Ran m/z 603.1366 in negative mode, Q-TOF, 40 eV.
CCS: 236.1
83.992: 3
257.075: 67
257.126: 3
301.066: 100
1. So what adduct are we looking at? [2M-H]-
2. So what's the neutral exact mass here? 302.0725
3. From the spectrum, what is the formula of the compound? C15H14N2O3S
4. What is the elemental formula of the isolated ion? C30H27N4O6S2-
5. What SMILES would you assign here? C(=O)(O)c1cccc(C(=O)NC(c2nccs2)C2CC2)c1
